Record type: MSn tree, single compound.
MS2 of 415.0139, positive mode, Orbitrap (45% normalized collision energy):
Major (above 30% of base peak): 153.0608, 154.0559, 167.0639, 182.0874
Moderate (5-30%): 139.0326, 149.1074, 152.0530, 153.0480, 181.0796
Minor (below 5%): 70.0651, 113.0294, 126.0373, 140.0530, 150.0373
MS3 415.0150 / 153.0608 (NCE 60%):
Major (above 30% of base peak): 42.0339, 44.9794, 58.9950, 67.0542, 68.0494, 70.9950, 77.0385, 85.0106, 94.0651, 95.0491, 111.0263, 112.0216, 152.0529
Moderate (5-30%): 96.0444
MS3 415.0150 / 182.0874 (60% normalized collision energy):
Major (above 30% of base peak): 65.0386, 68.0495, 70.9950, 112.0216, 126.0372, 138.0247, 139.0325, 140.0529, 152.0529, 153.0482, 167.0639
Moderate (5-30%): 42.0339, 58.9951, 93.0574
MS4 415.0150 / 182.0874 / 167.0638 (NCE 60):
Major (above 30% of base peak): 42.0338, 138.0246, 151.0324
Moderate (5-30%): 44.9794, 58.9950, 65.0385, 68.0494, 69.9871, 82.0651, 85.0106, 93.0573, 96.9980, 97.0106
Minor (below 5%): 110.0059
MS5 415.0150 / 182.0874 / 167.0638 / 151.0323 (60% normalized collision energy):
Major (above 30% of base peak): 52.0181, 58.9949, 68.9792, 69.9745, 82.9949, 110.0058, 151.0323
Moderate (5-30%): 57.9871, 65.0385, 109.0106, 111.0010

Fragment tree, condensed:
C16H20BrN2O2S2+, minus C8H9BrNO2S gives C8H11NS+
C16H20BrN2O2S2+, minus C7H6BrO2S gives C9H14N2S+, minus CH3 gives C8H11N2S+, minus CH4 gives C7H7N2S+
{"adduct": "[M+H]+", "formula": "C16H19BrN2O2S2", "smiles": "Cc1ccc(Br)c(S(=O)(=O)N(C)C2CCCc3nc(C)sc32)c1"}
